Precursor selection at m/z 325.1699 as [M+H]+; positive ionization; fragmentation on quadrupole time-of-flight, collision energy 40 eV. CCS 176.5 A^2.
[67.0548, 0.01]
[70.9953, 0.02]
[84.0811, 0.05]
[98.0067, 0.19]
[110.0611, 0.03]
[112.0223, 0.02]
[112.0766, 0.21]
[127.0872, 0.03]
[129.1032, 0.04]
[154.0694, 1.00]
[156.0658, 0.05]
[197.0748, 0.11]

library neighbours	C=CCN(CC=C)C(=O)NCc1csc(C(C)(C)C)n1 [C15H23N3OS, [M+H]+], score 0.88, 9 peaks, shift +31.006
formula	C15H24N4O2S
fragments	197.0748 C9H13N2OS+, 154.0694 C8H12NS+, 129.1032 C6H13N2O+, 112.0766 C6H10NO+, 98.0067 C4H4NS+, 84.0811 C5H10N+
diagnostic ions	84.0811 = tetrahydropyridinium (piperidine type)
rdbe	6
smiles	CC(C)(C)c1nc(CNC(=O)N2CCC(C(N)=O)CC2)cs1
